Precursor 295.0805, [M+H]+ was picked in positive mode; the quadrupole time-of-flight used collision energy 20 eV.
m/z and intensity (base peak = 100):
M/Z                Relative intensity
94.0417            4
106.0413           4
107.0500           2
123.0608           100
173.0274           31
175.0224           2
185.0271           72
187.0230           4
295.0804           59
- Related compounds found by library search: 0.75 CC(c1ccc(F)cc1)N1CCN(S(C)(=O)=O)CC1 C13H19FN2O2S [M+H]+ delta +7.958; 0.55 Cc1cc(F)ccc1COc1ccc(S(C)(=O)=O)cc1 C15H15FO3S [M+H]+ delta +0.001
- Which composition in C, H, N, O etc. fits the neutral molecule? C15H15FO3S
- Propose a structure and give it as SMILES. Cc1ccc(F)cc1COc1ccc(S(C)(=O)=O)cc1
